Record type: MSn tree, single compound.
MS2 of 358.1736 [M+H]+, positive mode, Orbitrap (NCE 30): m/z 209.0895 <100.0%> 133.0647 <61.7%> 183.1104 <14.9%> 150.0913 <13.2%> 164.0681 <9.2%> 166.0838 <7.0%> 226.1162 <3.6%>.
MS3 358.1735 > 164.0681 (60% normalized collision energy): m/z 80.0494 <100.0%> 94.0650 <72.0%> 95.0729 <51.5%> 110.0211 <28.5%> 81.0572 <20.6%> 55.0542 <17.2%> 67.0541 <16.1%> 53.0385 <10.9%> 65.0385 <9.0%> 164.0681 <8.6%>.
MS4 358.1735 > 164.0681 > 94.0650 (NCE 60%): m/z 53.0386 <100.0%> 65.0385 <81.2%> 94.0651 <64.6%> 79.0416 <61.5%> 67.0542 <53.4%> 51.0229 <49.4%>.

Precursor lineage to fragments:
C17H23F3N3O2+ -(C10H14N2O2)-> C7H9F3N+ -(CHF3)-> C6H8N+
- Which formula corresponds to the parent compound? C17H22F3N3O2
- Connectivity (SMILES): C1(NC(=O)NCC2CCN(CC(F)(F)F)C2)c2ccccc2CC1O
